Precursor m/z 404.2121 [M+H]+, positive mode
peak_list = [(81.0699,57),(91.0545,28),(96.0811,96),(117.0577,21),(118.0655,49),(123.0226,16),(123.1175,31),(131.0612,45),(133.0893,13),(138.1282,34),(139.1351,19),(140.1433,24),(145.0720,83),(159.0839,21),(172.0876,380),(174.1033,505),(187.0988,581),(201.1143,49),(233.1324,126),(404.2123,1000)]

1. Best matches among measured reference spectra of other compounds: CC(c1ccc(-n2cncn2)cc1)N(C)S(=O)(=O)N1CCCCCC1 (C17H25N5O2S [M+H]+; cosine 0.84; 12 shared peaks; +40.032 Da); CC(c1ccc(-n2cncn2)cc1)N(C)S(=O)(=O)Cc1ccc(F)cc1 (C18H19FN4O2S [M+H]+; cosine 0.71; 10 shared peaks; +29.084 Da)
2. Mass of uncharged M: 403.2042
3. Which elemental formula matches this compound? C20H29N5O2S
4. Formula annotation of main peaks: 187.0988 C10H11N4+, 174.1033 C10H12N3+, 172.0876 C10H10N3+
5. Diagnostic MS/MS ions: 91.0545 = benzyl/tropylium
6. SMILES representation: CC(c1ccc(-n2cncn2)cc1)N(C)S(=O)(=O)N1CCCC2CCCCC21
7. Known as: N-methyl-N-{1-[4-(1H-1,2,4-triazol-1-yl)phenyl]ethyl}-decahydroquinoline-1-sulfonamide
8. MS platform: Bruker timsTOF Pro 2
9. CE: stepped 20/40/60 eV
10. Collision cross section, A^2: 209.0
